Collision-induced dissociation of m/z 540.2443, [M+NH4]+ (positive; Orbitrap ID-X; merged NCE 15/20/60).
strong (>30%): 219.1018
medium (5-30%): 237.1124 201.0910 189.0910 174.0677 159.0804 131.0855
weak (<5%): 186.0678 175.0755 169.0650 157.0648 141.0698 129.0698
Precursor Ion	C26H38NO11+
Formula	C26H34O11
Rdbe	10
Class	Lignans, neolignans and related compounds > Lignan glycosides
Smiles	COc1cc(C2c3cc(O)c(OC)cc3CC(COC3OC(CO)C(O)C(O)C3O)C2CO)ccc1O
